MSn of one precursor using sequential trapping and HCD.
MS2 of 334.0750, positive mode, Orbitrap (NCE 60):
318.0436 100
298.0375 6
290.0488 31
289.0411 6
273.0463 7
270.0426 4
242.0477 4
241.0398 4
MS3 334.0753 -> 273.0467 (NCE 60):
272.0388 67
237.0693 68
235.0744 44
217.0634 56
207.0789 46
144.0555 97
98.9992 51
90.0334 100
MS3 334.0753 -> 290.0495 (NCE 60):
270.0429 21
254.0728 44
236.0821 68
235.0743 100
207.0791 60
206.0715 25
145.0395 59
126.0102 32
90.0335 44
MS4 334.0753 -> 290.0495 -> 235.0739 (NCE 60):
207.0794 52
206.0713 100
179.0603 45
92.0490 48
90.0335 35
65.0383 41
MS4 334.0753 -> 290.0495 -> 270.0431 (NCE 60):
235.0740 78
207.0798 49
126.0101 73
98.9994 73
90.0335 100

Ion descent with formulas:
C16H14ClFN3O2+ -(C2H4O)-> C14H10ClFN3O+ -(FH)-> C14H9ClN3O+
1. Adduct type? [M+H]+
2. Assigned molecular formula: C16H13ClFN3O2
3. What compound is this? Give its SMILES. COc1cc2ncnc(Nc3ccc(Cl)cc3F)c2cc1OC
